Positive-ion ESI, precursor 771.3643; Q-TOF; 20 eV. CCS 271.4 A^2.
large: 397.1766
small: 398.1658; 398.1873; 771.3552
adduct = [2M+Na]+
neutral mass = 374.1867
formula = C18H23FN6O2
